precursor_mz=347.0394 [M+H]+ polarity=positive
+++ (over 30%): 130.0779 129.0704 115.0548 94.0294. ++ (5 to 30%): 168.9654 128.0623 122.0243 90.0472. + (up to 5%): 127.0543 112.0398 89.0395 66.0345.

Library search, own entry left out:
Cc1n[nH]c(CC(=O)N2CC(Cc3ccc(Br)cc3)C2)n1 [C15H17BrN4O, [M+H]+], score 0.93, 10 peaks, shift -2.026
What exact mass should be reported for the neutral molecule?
346.0317
Deduce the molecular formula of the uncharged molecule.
C16H15BrN2O2
Which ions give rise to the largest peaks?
130.0779 C10H10+, 129.0704 C10H9+, 94.0294 C5H4NO+
Can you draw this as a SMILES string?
O=C(c1ncccc1O)N1CC(Cc2ccc(Br)cc2)C1
Which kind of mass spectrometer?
Bruker timsTOF Pro 2
Energy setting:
60 eV
CCS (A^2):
164.5
